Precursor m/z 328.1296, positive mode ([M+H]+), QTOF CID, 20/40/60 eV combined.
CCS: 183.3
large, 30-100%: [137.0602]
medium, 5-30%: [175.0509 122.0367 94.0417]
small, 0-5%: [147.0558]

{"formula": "C17H17N3O4", "smiles": "COc1ccc(CNC(=O)c2ccc3c(c2)[nH]c(=O)n3C)cc1O"}
